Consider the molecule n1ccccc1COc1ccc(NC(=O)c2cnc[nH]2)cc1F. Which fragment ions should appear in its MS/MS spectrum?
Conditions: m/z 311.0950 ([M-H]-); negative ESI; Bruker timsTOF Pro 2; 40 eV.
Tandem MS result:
BIG PEAKS, 30-100%:
125.028
MID-SIZE PEAKS, 5-30%:
152.016 [C7H3FNO2-]	219.046
Collision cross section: 179.3
